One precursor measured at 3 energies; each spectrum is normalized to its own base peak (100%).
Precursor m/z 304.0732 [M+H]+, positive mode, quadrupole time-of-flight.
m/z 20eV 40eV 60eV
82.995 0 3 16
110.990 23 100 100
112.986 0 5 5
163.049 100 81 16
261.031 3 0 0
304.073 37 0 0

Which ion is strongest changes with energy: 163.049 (C6H6F3N2+) at the low end, 110.990 (C5H3OS+) at the high end.
Q: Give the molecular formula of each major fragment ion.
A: 163.049 C6H6F3N2+; 110.990 C5H3OS+; 82.995 C4H3S+
Q: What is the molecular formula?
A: C12H12F3N3OS
Q: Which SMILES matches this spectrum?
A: FC(F)(F)Cn1ccnc1CN(C)C(=O)c1cccs1
